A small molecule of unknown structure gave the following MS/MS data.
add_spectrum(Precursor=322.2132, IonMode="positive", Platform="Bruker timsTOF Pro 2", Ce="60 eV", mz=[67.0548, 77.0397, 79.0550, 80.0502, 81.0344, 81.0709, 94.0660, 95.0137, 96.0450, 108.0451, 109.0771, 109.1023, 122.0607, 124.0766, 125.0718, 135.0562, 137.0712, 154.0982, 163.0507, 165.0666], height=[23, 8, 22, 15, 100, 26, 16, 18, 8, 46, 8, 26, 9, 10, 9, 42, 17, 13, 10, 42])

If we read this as [M+H]+, the neutral should be 322.2132 - 1.0073 = 321.2059 Da.
Accurate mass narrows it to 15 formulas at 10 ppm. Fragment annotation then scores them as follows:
C10H27N9OS 0.0 ppm, 70%
C17H27N3O3 +2.1 ppm, 100%
C10H24FN9O2 +6.9 ppm, 61%
C12H25F2N7O -9.2 ppm, 61%
With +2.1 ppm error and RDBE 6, C17H27N3O3 fits the fragments better than the alternatives.
Peak-by-peak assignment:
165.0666 C8H9N2O2+, loss of C9H19NO
137.0712 C7H9N2O+, loss of C10H19NO2
135.0562 C7H7N2O+, loss of C10H21NO2
109.1023 C8H13+, loss of C9H15N3O3
108.0451 C6H6NO+, loss of C11H22N2O2
81.0709 C6H9+, loss of C11H19N3O3
81.0344 C5H5O+, loss of C12H23N3O2
79.0550 C6H7+, loss of C11H21N3O3
67.0548 C5H7+, loss of C12H21N3O3
Verdict: Cc1nnc(C23COCC2CN(CC2(O)CCC(C)CC2)C3)o1 (formula C17H27N3O3).
